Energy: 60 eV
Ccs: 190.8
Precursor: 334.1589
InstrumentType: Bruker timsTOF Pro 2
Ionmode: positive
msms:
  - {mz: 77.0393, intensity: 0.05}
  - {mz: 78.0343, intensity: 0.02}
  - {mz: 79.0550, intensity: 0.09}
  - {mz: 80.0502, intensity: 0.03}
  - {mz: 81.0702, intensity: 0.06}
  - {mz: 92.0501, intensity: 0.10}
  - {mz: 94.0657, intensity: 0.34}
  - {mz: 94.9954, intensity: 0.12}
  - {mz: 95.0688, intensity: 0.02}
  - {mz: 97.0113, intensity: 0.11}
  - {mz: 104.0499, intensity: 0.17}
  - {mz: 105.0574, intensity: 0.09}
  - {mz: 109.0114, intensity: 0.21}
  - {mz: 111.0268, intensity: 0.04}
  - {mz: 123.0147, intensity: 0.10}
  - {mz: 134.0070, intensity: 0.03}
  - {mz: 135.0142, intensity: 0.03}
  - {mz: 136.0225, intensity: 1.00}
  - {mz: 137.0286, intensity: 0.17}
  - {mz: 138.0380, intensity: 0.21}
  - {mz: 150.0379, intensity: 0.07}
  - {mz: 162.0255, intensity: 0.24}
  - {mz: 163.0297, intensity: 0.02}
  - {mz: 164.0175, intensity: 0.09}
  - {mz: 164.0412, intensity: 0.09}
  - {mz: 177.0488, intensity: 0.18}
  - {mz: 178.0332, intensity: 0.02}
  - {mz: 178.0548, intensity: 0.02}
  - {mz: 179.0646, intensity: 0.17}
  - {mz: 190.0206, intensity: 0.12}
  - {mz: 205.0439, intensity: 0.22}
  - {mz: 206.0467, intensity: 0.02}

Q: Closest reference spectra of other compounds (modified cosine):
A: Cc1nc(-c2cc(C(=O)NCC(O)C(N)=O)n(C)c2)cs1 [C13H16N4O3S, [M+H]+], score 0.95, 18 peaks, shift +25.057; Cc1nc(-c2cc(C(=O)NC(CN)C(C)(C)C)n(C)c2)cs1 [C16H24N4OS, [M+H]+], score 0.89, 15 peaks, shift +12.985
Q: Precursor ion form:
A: [M+H]+
Q: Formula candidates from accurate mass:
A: C11H22F3N3O5 (+1.4 ppm), C17H23N3O2S (+1.6 ppm), C15H28NO3PS (-3.4 ppm), C15H22F3N3S (+8.9 ppm); 45 CHNOPSFCl formulas within 10 ppm
Q: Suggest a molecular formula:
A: C17H23N3O2S
Q: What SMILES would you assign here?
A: N(CC(C)(OC)C1CC1)C(=O)c1cc(-c2csc(C)n2)cn1C
